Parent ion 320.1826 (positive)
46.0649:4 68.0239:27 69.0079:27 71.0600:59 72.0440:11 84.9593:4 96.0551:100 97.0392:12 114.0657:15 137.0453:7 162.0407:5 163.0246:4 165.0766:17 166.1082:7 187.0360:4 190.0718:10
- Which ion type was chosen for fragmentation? [M+H]+
- Molecular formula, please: C14H21N7O2
- Which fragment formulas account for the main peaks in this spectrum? 165.0766 C7H9N4O+; 137.0453 C5H5N4O+; 97.0392 C4H5N2O+
- Proposed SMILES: CCCOc1ccc(Oc2nc(NCC)nc(N(C)C)n2)nn1
- Instrument: Orbitrap ID-X
- Collision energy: 60% (normalized)
